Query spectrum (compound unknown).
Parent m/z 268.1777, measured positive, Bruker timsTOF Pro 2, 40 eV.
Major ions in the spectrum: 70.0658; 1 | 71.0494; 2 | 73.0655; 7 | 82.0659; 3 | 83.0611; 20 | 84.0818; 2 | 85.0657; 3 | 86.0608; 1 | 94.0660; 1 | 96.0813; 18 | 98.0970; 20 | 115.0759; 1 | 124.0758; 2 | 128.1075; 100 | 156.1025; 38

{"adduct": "[M+H]+", "precursor_ion": "C12H22N5O2+", "formula": "C12H21N5O2", "rdbe": "5", "groups": "ester; methoxy; tertiary amine", "smiles": "COC(=O)C(C)N(Cc1nnnn1C(C)C)C1CC1", "name": "methyl 2-[cyclopropyl({[1-(propan-2-yl)-1H-1,2,3,4-tetrazol-5-yl]methyl})amino]propanoate"}
